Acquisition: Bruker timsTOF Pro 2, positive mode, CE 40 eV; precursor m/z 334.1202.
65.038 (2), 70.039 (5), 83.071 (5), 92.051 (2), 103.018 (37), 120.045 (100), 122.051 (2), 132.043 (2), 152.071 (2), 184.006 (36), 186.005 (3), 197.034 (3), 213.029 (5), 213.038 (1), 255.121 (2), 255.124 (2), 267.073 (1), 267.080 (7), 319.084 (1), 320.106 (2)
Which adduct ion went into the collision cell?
[M+Na]+
Which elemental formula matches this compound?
C14H21N3O3S
Putative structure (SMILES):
CC(=O)N1CSCC1C(=O)NC(C)(C)c1c(C)noc1C
